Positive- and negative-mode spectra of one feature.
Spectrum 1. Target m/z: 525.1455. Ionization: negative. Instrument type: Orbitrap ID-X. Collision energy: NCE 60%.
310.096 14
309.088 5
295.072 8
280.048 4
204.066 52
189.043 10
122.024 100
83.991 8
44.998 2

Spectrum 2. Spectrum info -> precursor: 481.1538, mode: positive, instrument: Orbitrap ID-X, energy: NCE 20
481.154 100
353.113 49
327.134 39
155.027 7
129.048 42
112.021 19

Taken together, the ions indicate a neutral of 480.1473 from 525.1455 as [M+HCOO]-; 480.1465 from 481.1538 as [M+H]+.
{"formula": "C24H24N4O5S", "fragments": "from the [M+HCOO]- precursor, 309.088 C17H13N2O4-; 83.991 C3H2NS-", "class": "Organic oxygen compounds > Organooxygen compounds > Ethers", "smiles": "COc1cc(Oc2ccnc3cc(OC)c(OC)cc23)ccc1NC(=O)NC(C)c1nccs1"}
